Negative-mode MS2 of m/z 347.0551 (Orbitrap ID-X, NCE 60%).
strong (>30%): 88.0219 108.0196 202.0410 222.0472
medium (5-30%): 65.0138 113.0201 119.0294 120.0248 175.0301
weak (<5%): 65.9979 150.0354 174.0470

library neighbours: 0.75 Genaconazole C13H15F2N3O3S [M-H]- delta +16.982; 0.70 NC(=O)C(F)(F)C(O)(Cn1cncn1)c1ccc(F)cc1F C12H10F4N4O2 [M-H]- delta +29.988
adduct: [M+Cl]-
formula: C13H14F2N4OS
fragments: 174.0470 C9H5FN3-; 65.0138 C3HN2-
rdbe: 8
smiles: CC(C(N)=S)C(O)(Cn1cncn1)c1cc(F)ccc1F
